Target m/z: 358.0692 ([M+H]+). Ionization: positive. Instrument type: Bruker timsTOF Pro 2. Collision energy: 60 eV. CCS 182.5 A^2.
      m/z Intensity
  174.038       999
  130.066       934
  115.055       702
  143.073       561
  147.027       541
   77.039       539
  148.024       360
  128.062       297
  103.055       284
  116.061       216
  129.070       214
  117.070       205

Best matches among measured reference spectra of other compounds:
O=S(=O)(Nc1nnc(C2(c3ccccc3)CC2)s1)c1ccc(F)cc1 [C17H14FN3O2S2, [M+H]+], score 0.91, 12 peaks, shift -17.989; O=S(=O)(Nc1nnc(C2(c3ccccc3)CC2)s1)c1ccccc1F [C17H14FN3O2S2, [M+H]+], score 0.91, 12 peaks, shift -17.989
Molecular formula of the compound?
C17H15N3O2S2
Formula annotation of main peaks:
117.070 C9H9+; 115.055 C9H7+; 103.055 C8H7+; 77.039 C6H5+
Putative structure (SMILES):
O=S(=O)(Nc1nnc(C2(c3ccccc3)CC2)s1)c1ccccc1
Name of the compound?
N-[5-(1-phenylcyclopropyl)-1,3,4-thiadiazol-2-yl]benzenesulfonamide
